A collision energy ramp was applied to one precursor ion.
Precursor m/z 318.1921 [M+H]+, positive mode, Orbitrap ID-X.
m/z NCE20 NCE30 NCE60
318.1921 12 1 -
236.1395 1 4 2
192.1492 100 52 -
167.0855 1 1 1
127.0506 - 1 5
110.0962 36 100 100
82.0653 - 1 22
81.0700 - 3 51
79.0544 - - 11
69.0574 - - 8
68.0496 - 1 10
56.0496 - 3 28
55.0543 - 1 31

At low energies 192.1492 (C11H18N3+) dominates the spectrum; 110.0962 (C7H12N+) does so at high energies.
Question: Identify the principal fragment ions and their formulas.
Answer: 192.1492 C11H18N3+, 110.0962 C7H12N+, 82.0653 C5H8N+, 81.0700 C6H9+, 79.0544 C6H7+, 68.0496 C4H6N+, 56.0496 C3H6N+, 55.0543 C4H7+
Question: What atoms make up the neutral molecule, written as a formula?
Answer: C16H23N5O2
Question: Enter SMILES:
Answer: COc1cnc(OC2CCN(CCn3cc(C)cn3)CC2)nc1
